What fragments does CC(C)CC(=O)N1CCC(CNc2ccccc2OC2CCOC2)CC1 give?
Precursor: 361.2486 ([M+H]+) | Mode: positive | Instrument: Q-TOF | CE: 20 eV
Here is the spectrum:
98.0968=0.62
182.1545=0.53
277.1915=0.04
361.2495=1.00
CCS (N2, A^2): 182.1
